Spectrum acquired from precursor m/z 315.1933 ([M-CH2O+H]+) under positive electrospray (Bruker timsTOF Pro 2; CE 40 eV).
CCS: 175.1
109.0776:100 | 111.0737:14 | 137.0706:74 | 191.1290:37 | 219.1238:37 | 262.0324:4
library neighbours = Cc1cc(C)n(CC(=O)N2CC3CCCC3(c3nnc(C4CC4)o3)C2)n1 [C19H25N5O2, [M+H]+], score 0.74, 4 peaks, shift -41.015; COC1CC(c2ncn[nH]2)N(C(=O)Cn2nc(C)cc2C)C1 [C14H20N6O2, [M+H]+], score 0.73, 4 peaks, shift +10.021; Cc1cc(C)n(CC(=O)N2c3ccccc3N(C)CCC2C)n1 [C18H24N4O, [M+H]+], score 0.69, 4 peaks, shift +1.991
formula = C17H24N6O2
smiles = COC1CC(c2nc(C3CC3)n[nH]2)N(C(=O)Cn2nc(C)cc2C)C1
